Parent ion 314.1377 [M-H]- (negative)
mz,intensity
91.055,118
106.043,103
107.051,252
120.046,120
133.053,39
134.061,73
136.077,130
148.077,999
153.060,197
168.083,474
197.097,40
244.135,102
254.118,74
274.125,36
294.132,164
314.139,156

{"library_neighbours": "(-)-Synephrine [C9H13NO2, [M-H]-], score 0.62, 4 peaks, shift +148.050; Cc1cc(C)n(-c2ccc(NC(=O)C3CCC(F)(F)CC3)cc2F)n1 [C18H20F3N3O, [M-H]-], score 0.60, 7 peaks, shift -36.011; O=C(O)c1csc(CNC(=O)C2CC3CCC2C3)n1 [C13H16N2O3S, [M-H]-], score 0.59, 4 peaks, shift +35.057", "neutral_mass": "315.1446", "formula": "C16H20F3NO2", "precursor_ion": "C16H19F3NO2-", "fragments": "168.083 C9H11FNO-, 148.077 C9H10NO-, 107.051 C7H7O-", "smiles": "CN(Cc1cccc(O)c1)C(=O)C1CCCCC1C(F)(F)F", "name": "N-[(3-hydroxyphenyl)methyl]-N-methyl-2-(trifluoromethyl)cyclohexane-1-carboxamide", "instrument": "Bruker timsTOF Pro 2", "collision_energy": "40 eV", "ccs": "171.5"}
